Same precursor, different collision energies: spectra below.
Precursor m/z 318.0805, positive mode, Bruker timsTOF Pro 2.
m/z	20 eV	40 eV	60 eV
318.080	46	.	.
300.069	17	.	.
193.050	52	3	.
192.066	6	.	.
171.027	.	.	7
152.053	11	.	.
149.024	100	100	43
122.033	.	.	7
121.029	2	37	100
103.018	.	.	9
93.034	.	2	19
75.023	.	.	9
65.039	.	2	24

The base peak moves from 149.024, C8H5O3+, at the lowest energy to 121.029, C7H5O2+, at the highest.
Question: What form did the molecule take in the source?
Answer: [M+H]+
Question: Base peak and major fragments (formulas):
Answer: 300.069 C16H14NO3S+, 193.050 C10H9O4+, 152.053 C8H10NS+, 149.024 C8H5O3+, 121.029 C7H5O2+, 93.034 C6H5O+
Question: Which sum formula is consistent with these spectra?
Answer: C16H15NO4S
Question: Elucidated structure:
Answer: O=C(O)c1cccc(C(=O)N2CCOC(c3ccsc3)C2)c1
